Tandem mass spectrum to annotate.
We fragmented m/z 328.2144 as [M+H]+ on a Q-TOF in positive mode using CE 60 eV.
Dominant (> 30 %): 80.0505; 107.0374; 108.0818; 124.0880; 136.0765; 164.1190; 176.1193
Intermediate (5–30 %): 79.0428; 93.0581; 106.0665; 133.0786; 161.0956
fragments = 176.1193 C10H14N3+; 164.1190 C9H14N3+; 136.0765 C8H10NO+; 124.0880 C6H10N3+; 80.0505 C5H6N+
formula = C18H25N5O
groups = amide, aniline nitrogen, pyrrolidine
smiles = CN(C)c1ccc(C2CCCN2C(=O)c2cc[nH]c2CCC)nn1
